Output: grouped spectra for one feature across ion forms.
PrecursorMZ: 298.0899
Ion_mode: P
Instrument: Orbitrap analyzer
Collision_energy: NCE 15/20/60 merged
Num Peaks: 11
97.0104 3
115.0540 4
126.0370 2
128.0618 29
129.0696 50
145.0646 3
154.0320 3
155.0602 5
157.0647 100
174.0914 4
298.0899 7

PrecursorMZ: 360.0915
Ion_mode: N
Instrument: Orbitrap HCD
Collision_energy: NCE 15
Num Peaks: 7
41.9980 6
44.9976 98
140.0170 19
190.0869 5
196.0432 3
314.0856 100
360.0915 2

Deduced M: 315.0932 from 298.0899 as [M+H-H2O]+, 315.0933 from 360.0915 as [M+HCOO]-.
Molecular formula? C17H17NO3S. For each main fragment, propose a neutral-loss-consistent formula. from the [M+HCOO]- precursor, 314.0856 C17H16NO3S-, 196.0432 C9H10NO2S-, 190.0869 C11H12NO2-, 140.0170 C6H6NOS-, 41.9980 CNO-. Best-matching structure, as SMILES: O=C(Cc1cccs1)NCCC(O)c1cc2ccccc2o1.
